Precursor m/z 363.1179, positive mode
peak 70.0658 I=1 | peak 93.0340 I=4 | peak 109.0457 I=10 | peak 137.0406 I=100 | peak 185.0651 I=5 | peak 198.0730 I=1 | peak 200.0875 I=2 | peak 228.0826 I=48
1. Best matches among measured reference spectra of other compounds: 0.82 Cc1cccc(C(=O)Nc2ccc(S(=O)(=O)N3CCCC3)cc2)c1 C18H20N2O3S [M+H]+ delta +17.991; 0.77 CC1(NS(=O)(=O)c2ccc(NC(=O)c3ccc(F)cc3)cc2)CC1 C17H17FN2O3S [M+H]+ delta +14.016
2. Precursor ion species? [M+H]+
3. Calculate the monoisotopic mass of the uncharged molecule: 362.1100
4. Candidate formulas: C11H19FN8OS2 (-0.3 ppm), C9H21F2N6O3PS (+1.3 ppm), C18H19FN2O3S (+1.6 ppm); 119 CHNOPSFCl formulas within 10 ppm
5. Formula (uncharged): C18H19FN2O3S
6. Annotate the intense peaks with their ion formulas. 228.0826 C14H11FNO+; 137.0406 C8H6FO+; 109.0457 C7H6F+
7. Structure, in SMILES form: Cc1cc(C(=O)Nc2ccc(S(=O)(=O)N3CCCC3)cc2)ccc1F
8. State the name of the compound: 4-fluoro-3-methyl-N-[4-(pyrrolidine-1-sulfonyl)phenyl]benzamide
9. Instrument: Bruker timsTOF Pro 2
10. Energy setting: 40 eV
11. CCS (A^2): 192.0
